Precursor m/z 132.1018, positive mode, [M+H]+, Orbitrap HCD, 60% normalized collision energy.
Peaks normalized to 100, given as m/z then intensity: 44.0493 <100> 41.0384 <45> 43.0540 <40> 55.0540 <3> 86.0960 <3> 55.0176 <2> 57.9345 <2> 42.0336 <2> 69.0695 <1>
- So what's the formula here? C6H13NO2
- Candidate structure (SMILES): CC(C)CC(N)C(=O)O
- Compound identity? L-leucine
- Organisms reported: Caenorhabditis elegans, Homo sapiens, Saccharomyces cerevisiae, Punica granatum, among others
